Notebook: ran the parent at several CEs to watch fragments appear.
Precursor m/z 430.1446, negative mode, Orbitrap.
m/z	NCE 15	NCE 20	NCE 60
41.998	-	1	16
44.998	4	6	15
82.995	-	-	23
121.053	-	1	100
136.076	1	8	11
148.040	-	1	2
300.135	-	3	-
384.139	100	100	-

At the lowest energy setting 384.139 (C20H22N3O3S-) is the base peak; at the highest, 121.053 (C7H7NO-) is.
Name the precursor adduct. [M+HCOO]-. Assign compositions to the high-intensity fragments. 384.139 C20H22N3O3S-, 136.076 C8H10NO-, 121.053 C7H7NO-, 82.995 C4H3S-, 41.998 CNO-. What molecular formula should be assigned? C20H23N3O3S. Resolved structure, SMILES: COc1ccc(C)cc1NC(=O)N1CC2CC(NC(=O)c3cccs3)C1C2.
